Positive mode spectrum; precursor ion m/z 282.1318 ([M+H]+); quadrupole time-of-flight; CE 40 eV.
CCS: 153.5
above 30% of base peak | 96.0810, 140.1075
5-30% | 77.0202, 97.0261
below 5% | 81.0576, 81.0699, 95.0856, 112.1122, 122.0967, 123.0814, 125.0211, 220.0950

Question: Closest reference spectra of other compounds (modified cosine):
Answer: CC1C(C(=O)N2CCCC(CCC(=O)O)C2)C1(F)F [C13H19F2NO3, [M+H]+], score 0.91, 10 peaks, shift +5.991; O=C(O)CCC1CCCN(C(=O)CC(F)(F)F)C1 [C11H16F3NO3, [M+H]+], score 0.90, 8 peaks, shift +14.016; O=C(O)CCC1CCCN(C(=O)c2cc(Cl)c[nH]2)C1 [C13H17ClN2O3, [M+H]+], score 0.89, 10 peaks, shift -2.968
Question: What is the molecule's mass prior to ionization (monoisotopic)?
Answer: 281.1239
Question: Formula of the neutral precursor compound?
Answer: C12H18F3NO3
Question: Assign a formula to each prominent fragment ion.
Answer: 140.1075 C8H14NO+, 97.0261 C3H4F3+, 96.0810 C6H10N+
Question: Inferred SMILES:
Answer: CC(C(=O)N1CCCC(CCC(=O)O)C1)C(F)(F)F
